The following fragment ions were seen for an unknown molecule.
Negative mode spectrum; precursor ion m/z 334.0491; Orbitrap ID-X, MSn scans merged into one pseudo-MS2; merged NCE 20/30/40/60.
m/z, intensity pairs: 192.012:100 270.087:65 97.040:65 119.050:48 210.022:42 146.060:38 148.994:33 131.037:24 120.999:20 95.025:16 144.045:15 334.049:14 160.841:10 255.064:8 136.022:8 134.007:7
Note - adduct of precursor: [M-H]-
What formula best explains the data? C14H13N3O5S
Predicted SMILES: c12ccccc1C(O)=C(C(=O)Nc1cc(C)on1)N(C)S2(=O)=O
Record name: isoxicam
